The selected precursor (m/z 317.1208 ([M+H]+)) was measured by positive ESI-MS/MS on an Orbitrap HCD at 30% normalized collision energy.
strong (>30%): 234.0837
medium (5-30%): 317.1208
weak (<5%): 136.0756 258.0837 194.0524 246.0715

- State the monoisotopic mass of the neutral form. 316.1136
- Formula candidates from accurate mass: C16H14F2N4O (-0.1 ppm), C16H22F2S2 (+1.3 ppm), C12H23Cl2FN2O2 (+4.6 ppm); 28 CHNOPSFCl formulas within 5 ppm
- Best-fit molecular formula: C16H14F2N4O
- Unsaturation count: 11
- Functional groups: benzene ring; pyrrolidine; aryl fluoride
- Structure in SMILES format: Cc1cc(C2CCCN2c2cnc3cc(F)c(F)cc3n2)no1
